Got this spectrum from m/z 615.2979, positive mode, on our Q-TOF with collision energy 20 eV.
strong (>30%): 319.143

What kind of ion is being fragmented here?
[2M+Na]+
What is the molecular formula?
C15H21FN2O3
